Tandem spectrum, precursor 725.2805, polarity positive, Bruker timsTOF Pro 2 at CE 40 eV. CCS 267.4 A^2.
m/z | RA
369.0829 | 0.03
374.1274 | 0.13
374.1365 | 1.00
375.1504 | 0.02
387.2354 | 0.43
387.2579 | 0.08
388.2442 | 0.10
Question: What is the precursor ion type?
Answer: [2M+Na]+
Question: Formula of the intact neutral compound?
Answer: C21H21NO4
Question: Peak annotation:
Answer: 374.1365 C21H21NNaO4+
